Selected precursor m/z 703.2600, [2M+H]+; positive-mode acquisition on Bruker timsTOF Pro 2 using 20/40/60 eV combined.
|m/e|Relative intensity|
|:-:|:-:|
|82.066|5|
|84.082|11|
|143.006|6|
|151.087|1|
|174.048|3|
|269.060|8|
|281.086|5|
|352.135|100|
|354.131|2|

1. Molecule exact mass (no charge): 351.1262
2. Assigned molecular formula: C16H19ClFN5O
3. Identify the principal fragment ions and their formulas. 84.082 C5H10N+; 82.066 C5H8N+
4. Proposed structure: n1(C2CCNCC2)cc(C(=O)N(C)Cc2ccc(F)cc2Cl)nn1
